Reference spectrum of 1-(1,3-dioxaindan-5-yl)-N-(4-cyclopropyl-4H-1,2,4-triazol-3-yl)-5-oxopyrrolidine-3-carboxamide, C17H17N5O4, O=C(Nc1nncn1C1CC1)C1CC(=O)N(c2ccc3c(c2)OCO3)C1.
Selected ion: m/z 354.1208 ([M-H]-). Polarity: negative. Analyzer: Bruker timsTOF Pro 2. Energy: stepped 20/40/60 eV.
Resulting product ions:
83.035:116 123.020:56 123.067:69 165.041:49 177.078:49 205.073:933 218.046:101 230.045:113 272.067:85 354.121:999
CCS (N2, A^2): 199.5
